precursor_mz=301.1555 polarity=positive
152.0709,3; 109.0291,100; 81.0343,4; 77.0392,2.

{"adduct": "[M+H]+", "neutral_mass": "300.1474", "formula": "C17H20N2O3", "fragments": "109.0291 C6H5O2+; 81.0343 C5H5O+", "diagnostic_ions": "77.0392 = phenyl", "smiles": "COc1ccccc1C1CN(C(=O)c2occc2C)CCN1", "instrument": "Bruker timsTOF Pro 2", "collision_energy": "60 eV", "ccs": "174.2"}
